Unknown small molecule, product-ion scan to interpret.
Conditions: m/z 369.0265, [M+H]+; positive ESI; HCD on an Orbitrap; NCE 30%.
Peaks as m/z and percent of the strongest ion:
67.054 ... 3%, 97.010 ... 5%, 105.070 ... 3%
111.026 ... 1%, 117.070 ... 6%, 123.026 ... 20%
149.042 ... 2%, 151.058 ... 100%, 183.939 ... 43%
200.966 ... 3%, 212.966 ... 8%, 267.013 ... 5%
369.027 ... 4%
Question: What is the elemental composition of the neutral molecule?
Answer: C15H17BrN2O2S
Question: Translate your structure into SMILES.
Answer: O=C(NCCC(CCO)c1cccs1)c1cncc(Br)c1
